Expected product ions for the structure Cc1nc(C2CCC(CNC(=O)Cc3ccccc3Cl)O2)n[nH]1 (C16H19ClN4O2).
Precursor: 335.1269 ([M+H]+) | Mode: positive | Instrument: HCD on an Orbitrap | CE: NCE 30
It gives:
+++ [>30%]:
148.0869 [C8H10N3+]	165.1136 [C8H13N4+]	166.0975 [C8H12N3O+]	183.1241 [C8H15N4O+]
++ [5-30%]:
112.0505 [C4H6N3O+]	125.0152 [C7H6Cl+]	136.0869 [C7H10N3+]	317.1164 [C16H18ClN4O+]	335.1269 [C16H20ClN4O2+]
+ [<5%]:
56.0495 [C3H6N+]	98.0712 [C4H8N3+]	110.0713 [C5H8N3+]	122.0712 [C6H8N3+]	138.1026 [C7H12N3+]
